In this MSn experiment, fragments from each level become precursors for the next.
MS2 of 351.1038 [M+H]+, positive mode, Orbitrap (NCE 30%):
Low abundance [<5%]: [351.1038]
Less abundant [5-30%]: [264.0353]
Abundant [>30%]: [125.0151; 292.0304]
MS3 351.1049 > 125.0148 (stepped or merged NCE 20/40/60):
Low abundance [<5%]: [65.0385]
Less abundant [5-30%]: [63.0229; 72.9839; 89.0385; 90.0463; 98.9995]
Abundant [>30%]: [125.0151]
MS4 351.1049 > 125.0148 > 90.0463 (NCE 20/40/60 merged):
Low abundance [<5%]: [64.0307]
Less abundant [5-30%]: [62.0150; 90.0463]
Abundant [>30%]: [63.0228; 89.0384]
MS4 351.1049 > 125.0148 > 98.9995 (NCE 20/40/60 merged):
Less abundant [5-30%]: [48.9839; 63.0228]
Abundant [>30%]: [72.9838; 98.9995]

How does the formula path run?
C16H20ClN4OS+ -(C9H14N4OS)-> C7H6Cl+ -(Cl)-> C7H6+
C16H20ClN4OS+ -(C9H14N4OS)-> C7H6Cl+ -(C2H2)-> C5H4Cl+
FORMULA	C16H19ClN4OS
SMILES	CCCNC(=O)CSc1cc(NCc2ccc(Cl)cc2)ncn1
